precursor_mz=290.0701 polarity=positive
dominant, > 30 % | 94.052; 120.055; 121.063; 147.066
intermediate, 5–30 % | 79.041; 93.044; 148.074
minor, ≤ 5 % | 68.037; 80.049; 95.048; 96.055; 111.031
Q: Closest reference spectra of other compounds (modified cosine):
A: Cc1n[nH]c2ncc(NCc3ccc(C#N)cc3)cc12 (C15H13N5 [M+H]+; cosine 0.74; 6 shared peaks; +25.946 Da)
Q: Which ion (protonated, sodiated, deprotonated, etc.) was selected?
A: [M+H]+
Q: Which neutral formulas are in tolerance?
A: C11H13ClFN3O3 (-0.4 ppm), C12H11N5O2S (-1.8 ppm), C10H5F2N9 (-2.7 ppm), C11H15NO6S (+2.8 ppm); 20 CHNOPSFCl formulas within 5 ppm
Q: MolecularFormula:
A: C12H11N5O2S
Q: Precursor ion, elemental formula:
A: C12H12N5O2S+
Q: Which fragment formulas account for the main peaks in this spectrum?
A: 148.074 C7H8N4+; 147.066 C7H7N4+; 120.055 C6H6N3+; 79.041 C5H5N+
Q: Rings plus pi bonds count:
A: 10
Q: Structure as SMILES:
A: Cc1cnn2cc(NS(=O)(=O)c3cccnc3)cnc12
Q: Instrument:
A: Orbitrap ID-X
Q: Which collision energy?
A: 60% (normalized)
